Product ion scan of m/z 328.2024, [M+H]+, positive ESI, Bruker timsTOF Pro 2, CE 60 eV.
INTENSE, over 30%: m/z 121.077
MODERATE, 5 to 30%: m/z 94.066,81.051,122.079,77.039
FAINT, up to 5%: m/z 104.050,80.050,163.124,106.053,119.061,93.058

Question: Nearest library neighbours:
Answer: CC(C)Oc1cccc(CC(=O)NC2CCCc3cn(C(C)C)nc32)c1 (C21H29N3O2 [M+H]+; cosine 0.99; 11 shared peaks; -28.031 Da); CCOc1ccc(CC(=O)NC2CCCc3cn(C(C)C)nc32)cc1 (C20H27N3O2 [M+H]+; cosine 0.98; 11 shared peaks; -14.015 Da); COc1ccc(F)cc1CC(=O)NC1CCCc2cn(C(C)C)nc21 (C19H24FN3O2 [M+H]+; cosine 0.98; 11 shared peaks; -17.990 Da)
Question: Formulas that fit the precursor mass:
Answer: C11H27ClFN7O (+0.5 ppm), C19H25N3O2 (+1.4 ppm), C14H28F3N3S (-1.5 ppm), C12H30FN5S2 (+7.5 ppm); 27 CHNOPSFCl formulas within 10 ppm
Question: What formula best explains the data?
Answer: C19H25N3O2
Question: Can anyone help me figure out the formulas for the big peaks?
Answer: 163.124 C10H15N2+, 121.077 C7H9N2+, 104.050 C7H6N+, 94.066 C6H8N+, 80.050 C5H6N+, 77.039 C6H5+
Question: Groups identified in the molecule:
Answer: amide; methoxy; benzene ring; pyrazole
Question: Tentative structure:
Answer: COc1ccc(CC(=O)NC2CCCc3cn(C(C)C)nc32)cc1
